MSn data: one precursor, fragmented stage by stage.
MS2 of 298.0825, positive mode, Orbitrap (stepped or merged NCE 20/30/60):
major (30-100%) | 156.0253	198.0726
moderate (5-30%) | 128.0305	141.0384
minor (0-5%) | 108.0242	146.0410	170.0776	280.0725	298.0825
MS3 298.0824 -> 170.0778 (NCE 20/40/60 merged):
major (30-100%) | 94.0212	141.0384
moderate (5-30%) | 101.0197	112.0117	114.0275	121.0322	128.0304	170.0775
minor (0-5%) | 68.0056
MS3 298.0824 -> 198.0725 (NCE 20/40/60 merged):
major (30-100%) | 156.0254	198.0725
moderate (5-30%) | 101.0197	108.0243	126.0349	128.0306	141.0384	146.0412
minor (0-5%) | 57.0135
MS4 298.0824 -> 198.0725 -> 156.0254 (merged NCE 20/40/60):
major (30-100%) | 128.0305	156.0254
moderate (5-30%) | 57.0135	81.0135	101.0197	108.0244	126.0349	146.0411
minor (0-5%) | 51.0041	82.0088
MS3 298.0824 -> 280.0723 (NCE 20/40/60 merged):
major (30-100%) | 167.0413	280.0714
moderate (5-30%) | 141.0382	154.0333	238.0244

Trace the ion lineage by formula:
C13H14F2N3OS+ -(C4H4N2OS)-> C9H10F2N+
C13H14F2N3OS+ -(C3H4N2S)-> C10H10F2NO+ -(C3H6)-> C7H4F2NO+
C13H14F2N3OS+ -(H2O)-> C13H12F2N3S+
ADDUCT: [M+H]+
FORMULA: C13H13F2N3OS
SMILES: CCCNc1c(F)cc(C(=O)Nc2nccs2)cc1F
NAME: 3,5-difluoro-4-(propylamino)-N-(1,3-thiazol-2-yl)benzamide
